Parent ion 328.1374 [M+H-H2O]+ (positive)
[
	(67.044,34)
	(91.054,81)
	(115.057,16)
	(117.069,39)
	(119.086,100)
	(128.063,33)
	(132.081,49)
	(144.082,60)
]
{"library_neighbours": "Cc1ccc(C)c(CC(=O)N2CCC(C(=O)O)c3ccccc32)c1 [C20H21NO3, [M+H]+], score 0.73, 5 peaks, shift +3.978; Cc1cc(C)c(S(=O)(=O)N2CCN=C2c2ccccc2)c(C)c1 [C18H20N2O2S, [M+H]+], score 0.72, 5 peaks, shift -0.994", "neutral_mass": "345.1399", "candidate_formulas": "C13H29Cl2N3OS (-0.4 ppm), C17H17F2N5O (+1.7 ppm), C19H23NO3S (+2.4 ppm), C16H21F2NO5 (+5.5 ppm), C18H26Cl2FN (-5.6 ppm); 57 CHNOPSFCl formulas within 10 ppm", "formula": "C19H23NO3S", "precursor_ion": "C19H22NO2S+", "fragments": "132.081 C9H10N+; 119.086 C9H11+; 91.054 C7H7+", "smiles": "CC(C)c1ccc(S(=O)(=O)N2CC(O)CC2c2ccccc2)cc1", "name": "5-phenyl-1-[4-(propan-2-yl)benzenesulfonyl]pyrrolidin-3-ol", "instrument": "Bruker timsTOF Pro 2", "collision_energy": "40 eV", "ccs": "176.9"}
